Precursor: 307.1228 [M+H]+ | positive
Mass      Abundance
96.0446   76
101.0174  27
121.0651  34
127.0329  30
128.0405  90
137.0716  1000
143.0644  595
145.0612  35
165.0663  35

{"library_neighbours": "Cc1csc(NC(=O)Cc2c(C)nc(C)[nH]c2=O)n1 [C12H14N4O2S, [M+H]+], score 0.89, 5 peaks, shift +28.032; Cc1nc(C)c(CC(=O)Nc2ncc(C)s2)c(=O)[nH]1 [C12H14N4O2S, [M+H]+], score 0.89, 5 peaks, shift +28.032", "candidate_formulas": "C12H12F2N8 (+0.7 ppm), C14H18N4O2S (+1.6 ppm), C9H18F4N4OS (+5.8 ppm), C16H19ClN2O2 (+6.6 ppm); 42 CHNOPSFCl formulas within 10 ppm", "formula": "C14H18N4O2S", "smiles": "Cc1nc(C)c(CC(=O)Nc2nc(C(C)C)cs2)c(=O)[nH]1", "instrument": "Bruker timsTOF Pro 2", "collision_energy": "40 eV", "ccs": "172.3"}
